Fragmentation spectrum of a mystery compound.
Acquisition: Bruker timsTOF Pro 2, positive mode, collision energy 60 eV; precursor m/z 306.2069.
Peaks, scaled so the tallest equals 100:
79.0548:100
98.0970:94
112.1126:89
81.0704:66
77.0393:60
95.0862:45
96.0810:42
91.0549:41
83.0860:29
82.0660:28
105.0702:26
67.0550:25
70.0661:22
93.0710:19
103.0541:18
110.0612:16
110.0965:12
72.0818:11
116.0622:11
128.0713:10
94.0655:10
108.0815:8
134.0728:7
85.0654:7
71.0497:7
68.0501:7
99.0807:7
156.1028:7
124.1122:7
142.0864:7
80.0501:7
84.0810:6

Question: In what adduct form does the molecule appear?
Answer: [M+H]+
Question: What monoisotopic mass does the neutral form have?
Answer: 305.1991
Question: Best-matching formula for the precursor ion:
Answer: C18H28NO3+
Question: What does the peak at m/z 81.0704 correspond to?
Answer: C6H9+
Question: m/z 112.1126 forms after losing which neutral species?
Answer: C11H14O3
Question: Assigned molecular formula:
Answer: C18H27NO3
Question: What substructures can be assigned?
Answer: carboxylic acid, tertiary amine, benzene ring
Question: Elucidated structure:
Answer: C1CN(CCOc2cc(C)ccc2C)CCCC1CC(=O)O
